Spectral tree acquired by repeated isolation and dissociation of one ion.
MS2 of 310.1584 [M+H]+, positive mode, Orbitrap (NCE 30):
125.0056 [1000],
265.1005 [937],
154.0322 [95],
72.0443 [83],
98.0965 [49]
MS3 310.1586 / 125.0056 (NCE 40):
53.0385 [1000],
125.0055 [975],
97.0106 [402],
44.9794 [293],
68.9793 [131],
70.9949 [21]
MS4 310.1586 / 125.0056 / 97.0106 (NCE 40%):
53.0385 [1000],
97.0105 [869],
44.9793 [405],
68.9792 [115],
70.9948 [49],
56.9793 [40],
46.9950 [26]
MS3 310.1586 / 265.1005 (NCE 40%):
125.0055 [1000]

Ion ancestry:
C15H24N3O2S+, minus C9H19N3O gives C6H5OS+, minus CO gives C5H5S+
C15H24N3O2S+, minus C2H7N gives C13H17N2O2S+
Q: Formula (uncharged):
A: C15H23N3O2S
Q: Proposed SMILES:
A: Cc1csc(C(=O)NCC2CCN(C(=O)N(C)C)CC2)c1
